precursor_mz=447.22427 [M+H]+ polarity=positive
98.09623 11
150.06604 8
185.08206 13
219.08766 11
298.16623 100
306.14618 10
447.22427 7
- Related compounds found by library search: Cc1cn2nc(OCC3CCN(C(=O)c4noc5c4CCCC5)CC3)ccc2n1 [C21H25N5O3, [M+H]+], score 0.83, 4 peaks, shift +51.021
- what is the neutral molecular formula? C23H26N8O2
- Composition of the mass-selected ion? C23H27N8O2+
- From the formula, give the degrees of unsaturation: 15
- Which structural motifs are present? amide; piperidine; imidazole; pyrazole
- Annotation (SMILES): Cc1cn2nc(OCC3CCN(C(=O)c4ccc(-n5nc(C)cc5C)nn4)CC3)ccc2n1
- Instrument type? Orbitrap ID-X
- Which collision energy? 30% (normalized)
